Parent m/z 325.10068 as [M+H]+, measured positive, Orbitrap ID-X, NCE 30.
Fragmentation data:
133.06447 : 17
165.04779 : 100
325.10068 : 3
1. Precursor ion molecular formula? C18H17N2O2S+
2. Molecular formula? C18H16N2O2S
3. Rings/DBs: 12
4. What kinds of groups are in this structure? amide, benzene ring, thiazole
5. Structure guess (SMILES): Cc1ccc2nc(NC(=O)Cc3ccc4c(c3)CCO4)sc2c1
6. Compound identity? 2-(2,3-Dihydrobenzofuran-5-yl)-N-(6-methylbenzo[d]thiazol-2-yl)acetamide
